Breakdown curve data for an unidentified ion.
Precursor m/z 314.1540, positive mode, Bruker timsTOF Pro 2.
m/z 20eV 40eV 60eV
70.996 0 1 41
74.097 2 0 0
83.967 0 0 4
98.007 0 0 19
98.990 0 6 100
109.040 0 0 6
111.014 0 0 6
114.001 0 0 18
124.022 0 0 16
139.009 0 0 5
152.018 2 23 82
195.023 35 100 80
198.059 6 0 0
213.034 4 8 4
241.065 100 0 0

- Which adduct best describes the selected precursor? [M+H]+
- Give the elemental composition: C14H23N3O3S
- Molecular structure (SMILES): CCOC(=O)c1nc(CCNC(=O)N(C)C(C)C)sc1C
